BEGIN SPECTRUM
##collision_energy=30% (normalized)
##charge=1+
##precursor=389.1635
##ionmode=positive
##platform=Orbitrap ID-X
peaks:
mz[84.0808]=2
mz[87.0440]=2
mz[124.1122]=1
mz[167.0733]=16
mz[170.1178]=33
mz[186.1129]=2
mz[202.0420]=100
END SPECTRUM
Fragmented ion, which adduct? [M+H]+
Possible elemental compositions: C14H31Cl2N4O2P (+0.1 ppm), C21H25ClN2O3 (+2.2 ppm), C12H21FN10O2S (+2.2 ppm), C10H23F2N8O4P (+3.7 ppm), C15H27ClF2N2O5 (-3.7 ppm); 56 CHNOPSFCl formulas within 5 ppm
Neutral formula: C21H25ClN2O3
What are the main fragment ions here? 202.0420 C12H9ClN+, 170.1178 C9H16NO2+, 167.0733 C12H9N+
Which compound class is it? Benzylethers
What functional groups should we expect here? carboxylic acid, tertiary amine, benzene ring, pyridine, piperidine, aryl chloride
Structural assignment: O=C(O)CCCN1CCC(OC(c2ccc(Cl)cc2)c2ccccn2)CC1
Identify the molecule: Bepotastine
